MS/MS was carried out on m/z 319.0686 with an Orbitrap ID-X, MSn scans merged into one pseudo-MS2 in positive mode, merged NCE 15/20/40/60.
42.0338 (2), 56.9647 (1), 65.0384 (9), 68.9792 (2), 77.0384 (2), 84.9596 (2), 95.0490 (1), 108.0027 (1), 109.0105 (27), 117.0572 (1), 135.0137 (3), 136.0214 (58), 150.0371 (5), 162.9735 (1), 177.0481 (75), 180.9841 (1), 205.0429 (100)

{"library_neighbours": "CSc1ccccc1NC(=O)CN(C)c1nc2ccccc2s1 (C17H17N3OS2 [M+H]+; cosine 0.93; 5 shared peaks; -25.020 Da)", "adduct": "[M+H]+", "candidate_formulas": "C14H6N8O2 (-0.2 ppm), C15H20Cl2OS (+0.4 ppm), C14H20ClO2PS (+1.0 ppm), C14H14N4OS2 (+1.3 ppm); 43 CHNOPSFCl formulas within 5 ppm", "formula": "C14H14N4OS2", "groups": "amide, benzene ring, thiazole", "smiles": "Cc1csc(NC(=O)CN(C)c2nc3ccccc3s2)n1"}
